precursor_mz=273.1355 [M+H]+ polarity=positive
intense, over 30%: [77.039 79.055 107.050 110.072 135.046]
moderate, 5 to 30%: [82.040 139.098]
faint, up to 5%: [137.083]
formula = C14H16N4O2
fragments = 135.046 C8H7O2+, 110.072 C5H8N3+, 77.039 C6H5+
groups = amide, phenol, benzene ring, pyrrolidine
smiles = n1nc[nH]c1C1CCN(C(=O)c2ccc(O)c(C)c2)C1
instrument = Bruker timsTOF Pro 2
collision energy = 60 eV
ccs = 164.7
